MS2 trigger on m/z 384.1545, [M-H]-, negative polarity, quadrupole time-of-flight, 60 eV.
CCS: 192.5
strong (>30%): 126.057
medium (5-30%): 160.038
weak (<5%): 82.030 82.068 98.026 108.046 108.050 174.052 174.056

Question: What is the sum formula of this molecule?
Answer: C18H22F3N3O3
Question: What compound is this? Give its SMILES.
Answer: O=C(O)C1CCCN1CC(=O)N1CCN(c2cccc(C(F)(F)F)c2)CC1
